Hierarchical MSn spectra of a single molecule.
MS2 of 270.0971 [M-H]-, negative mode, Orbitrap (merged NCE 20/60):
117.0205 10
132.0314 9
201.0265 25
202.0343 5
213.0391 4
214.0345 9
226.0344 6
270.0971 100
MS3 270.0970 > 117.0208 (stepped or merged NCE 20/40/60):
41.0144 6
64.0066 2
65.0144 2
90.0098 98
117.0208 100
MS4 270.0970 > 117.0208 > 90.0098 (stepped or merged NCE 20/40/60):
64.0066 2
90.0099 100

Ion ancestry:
C11H11F3N5- -(C6H10F3N)-> C5HN4- -(CHN)-> C4N3-
1. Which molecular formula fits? C11H12F3N5
2. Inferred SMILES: FC(F)(F)c1nc(N2CCCCC2)c2[nH]cnc2n1
